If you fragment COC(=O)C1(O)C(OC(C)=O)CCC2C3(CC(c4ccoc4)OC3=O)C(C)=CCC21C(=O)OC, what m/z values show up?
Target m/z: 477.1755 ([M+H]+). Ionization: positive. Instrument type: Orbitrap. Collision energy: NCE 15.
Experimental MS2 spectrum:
DOMINANT, >30%: 403.1388
INTERMEDIATE, 5-30%: 357.1331
MINOR, <5%: 183.0650
